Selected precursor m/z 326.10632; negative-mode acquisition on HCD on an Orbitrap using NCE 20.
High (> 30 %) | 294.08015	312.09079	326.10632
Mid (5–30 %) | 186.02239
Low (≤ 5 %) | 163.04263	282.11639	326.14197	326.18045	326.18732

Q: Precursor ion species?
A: [M-H]-
Q: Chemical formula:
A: C15H21NO5S
Q: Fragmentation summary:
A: 312.09079 C14H18NO5S-, 294.08015 C14H16NO4S-, 186.02239 C7H8NO3S-
Q: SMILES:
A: COc1cccc(S(=O)(=O)N2CCC(CCC(=O)O)CC2)c1
